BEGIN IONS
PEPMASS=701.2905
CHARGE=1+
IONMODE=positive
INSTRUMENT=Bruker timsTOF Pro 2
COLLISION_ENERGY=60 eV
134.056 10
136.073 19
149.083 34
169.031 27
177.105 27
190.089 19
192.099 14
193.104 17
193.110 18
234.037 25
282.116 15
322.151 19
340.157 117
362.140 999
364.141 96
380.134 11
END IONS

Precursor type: [2M+Na]+
Write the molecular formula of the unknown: C17H25NO4S
What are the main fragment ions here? 362.140 C17H25NNaO4S+
Double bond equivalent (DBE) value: 6
Which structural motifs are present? amide; sulfone; benzene ring; morpholine
Which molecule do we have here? 2-(3,4-dimethylbenzenesulfonyl)-1-(2,6-dimethylmorpholin-4-yl)propan-1-one
Structural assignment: Cc1ccc(S(=O)(=O)C(C)C(=O)N2CC(C)OC(C)C2)cc1C
